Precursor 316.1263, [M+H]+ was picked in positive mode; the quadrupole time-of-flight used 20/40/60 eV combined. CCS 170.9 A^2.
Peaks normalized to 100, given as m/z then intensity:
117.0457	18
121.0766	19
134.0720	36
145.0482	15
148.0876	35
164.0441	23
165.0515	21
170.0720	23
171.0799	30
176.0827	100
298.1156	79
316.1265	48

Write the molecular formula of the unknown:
C17H15F2N3O
Q: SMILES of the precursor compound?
Cc1ccnc(N2CC(O)CC2c2ccc(F)c(F)c2)c1C#N
Compound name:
2-[2-(3,4-difluorophenyl)-4-hydroxypyrrolidin-1-yl]-4-methylpyridine-3-carbonitrile
